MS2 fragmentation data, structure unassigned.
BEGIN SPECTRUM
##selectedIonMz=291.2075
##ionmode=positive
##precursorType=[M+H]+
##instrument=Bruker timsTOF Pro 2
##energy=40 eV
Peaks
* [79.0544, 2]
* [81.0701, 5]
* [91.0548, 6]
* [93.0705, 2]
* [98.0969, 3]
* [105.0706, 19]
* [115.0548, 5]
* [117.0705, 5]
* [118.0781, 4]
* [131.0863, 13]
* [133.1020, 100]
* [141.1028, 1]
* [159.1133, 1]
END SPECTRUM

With [M+H]+ as the ion type, we get M = 291.2075 - 1.0073 = 290.2002.
Formula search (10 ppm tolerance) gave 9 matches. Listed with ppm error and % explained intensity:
C10H26N8S +0.4 ppm, 7%
C17H26N2O2 +2.7 ppm, 100%
C10H23FN8O +8.1 ppm, 10%
C12H24F2N6 -9.7 ppm, 9%
Since C17H26N2O2 explains more fragment intensity than any rival, it was chosen (+2.7 ppm, RDBE 6).
With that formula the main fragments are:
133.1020 C10H13+, loss of C7H14N2O2
131.0863 C10H11+, loss of C7H16N2O2
118.0781 C9H10+, loss of C8H17N2O2
117.0705 C9H9+, loss of C8H18N2O2
115.0548 C9H7+, loss of C8H20N2O2
105.0706 C8H9+, loss of C9H18N2O2
98.0969 C6H12N+, loss of C11H15NO2
91.0548 C7H7+, loss of C10H20N2O2; benzyl/tropylium
81.0701 C6H9+, loss of C11H18N2O2
Matched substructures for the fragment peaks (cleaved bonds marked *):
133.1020 *C(C)c1cc(C)cc(C)c1
131.0863 *C(C)c1cc(C)cc(C)c1
105.0706 *c1cc(C)cc(C)c1
98.0969 *NC1CCC(*)CC1
Answer: 1-[1-(3,5-dimethylphenyl)ethyl]-3-(4-hydroxycyclohexyl)urea; C17H26N2O2; C1CC(NC(=O)NC(C)c2cc(C)cc(C)c2)CCC1O
